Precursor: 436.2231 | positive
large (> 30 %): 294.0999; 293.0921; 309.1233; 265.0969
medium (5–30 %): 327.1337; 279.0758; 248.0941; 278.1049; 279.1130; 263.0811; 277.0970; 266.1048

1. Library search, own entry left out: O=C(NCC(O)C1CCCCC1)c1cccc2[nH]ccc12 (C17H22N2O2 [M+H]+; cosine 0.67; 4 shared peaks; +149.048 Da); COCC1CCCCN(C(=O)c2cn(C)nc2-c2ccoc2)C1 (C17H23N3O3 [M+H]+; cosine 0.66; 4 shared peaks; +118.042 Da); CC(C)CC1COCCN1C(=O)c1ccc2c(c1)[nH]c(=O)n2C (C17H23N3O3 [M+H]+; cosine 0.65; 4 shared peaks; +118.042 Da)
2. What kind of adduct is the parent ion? [M+H]+
3. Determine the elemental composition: C25H29N3O4
4. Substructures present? amide, methoxy, aniline nitrogen, benzene ring, pyridine, piperidine
5. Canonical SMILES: c1(Nc2ccc(OC)cc2)cc(C(=O)N2CCCC(C)C2)nc2cc(OC)c(OC)cc12
6. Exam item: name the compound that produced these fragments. 6,7-DIMETHOXY-N-(4-METHOXYPHENYL)-2-(3-METHYLPIPERIDINE-1-CARBONYL)QUINOLIN-4-AMINE
7. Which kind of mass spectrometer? Orbitrap ID-X
8. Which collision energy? 60% (normalized)
